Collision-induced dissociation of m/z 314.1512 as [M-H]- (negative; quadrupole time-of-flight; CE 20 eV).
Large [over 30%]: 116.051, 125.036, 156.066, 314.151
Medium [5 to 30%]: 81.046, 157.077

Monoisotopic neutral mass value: 315.1583. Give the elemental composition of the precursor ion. C17H20N3O3-. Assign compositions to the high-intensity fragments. 157.077 C10H9N2-; 156.066 C7H10NO3-; 81.046 C4H5N2-. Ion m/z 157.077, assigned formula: C10H9N2-. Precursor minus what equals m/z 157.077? C7H11NO3. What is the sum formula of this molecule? C17H21N3O3. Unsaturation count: 9. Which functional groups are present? amide, alcohol, benzene ring, pyrazole. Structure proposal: Cc1cc(C(=O)NCC2(O)CCOCC2)nn1-c1ccccc1. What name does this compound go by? N-[(4-hydroxyoxan-4-yl)methyl]-5-methyl-1-phenyl-1H-pyrazole-3-carboxamide.
